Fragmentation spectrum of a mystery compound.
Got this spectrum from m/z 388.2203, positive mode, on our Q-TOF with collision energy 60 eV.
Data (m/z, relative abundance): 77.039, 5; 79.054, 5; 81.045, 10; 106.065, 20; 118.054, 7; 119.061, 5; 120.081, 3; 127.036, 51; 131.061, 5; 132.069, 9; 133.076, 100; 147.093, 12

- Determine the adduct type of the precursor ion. [M+H]+
- Determine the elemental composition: C22H27F2N3O
- Resolved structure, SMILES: CCN(Cc1c(F)cccc1F)C(=O)C1C2CCC1(c1ccnn1C(C)C)C2
